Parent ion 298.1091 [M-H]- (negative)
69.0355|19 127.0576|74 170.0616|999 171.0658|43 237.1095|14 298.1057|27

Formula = C17H17NO4
Precursor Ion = C17H16NO4-
Smiles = O=C(c1ccc2ccccc2c1)N1CCC(O)(C(=O)O)CC1
Instrument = Bruker timsTOF Pro 2
Collision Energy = 40 eV
Ccs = 177.7
